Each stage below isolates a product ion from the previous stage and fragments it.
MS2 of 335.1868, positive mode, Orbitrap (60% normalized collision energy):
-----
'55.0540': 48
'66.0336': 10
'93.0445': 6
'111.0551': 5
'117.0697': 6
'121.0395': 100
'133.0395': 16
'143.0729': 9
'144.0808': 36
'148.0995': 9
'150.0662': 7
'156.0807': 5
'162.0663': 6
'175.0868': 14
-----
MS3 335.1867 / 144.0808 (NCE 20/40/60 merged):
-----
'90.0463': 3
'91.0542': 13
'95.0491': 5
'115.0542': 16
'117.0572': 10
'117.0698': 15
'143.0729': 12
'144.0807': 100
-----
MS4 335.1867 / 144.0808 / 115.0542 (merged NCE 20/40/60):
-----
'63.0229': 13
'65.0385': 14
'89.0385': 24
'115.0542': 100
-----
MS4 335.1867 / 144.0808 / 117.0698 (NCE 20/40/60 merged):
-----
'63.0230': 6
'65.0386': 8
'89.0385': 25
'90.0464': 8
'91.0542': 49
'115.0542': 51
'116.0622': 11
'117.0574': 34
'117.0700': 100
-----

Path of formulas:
C20H23N4O+, minus C10H13N3O gives C10H10N+, minus CH3N gives C9H7+
C20H23N4O+, minus C10H13N3O gives C10H10N+, minus CHN gives C9H9+
1. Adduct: [M+H]+
2. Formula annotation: C20H22N4O
3. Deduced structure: O=C(NCCc1c[nH]c2ccccc12)c1ccc(NCC2CC2)nc1
